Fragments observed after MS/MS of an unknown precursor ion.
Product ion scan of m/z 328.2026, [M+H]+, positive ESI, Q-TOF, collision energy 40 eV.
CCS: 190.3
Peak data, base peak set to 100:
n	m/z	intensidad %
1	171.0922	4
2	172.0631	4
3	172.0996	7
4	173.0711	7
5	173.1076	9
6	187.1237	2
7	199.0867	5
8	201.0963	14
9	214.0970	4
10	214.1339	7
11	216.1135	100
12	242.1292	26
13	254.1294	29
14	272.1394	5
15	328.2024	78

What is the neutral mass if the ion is [M+H]+? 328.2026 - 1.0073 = 327.1953 Da.
27 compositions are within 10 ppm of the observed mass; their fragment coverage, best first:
C19H25N3O2 +2.0 ppm, 91%
C10H27FN7O2P +1.6 ppm, 84%
C11H27ClFN7O +1.1 ppm, 74%
C19H25N3O2 explains the most fragment signal, so it is taken as the formula (+2.0 ppm, 9 rings plus double bonds).
Going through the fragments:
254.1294 C15H16N3O+, loss of C4H10O
242.1292 C14H16N3O+, loss of C5H10O
216.1135 C12H14N3O+, loss of C7H12O
173.1076 C11H13N2+, loss of C8H13NO2
173.0711 C10H9N2O+, loss of C9H17NO
Fragment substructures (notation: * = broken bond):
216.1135 *NC(=O)c1cc(N(C)C)nc2ccccc12
173.1076 *c1cc(N(C)C)nc2ccccc12
173.0711 *NC(=O)c1cc(*)nc2ccccc12
Formula C19H25N3O2 - structure CN(C)c1cc(C(=O)NC2CCOC(C)(C)C2)c2ccccc2n1.
